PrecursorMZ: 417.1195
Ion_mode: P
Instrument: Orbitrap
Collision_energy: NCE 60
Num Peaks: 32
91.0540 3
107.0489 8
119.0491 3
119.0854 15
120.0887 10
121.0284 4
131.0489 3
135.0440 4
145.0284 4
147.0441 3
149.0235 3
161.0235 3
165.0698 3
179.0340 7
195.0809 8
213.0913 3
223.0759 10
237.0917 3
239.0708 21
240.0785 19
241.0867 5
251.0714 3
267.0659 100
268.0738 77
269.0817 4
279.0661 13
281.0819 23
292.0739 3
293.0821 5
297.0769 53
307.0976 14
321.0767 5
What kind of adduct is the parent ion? [M+H]+
Molecular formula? C21H20O9
Q: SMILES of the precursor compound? O=c1c(-c2ccc(O)cc2)coc2c(C3OC(CO)C(O)C(O)C3O)c(O)ccc12
Any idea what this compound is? Puerarin
Family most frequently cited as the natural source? Fabaceae
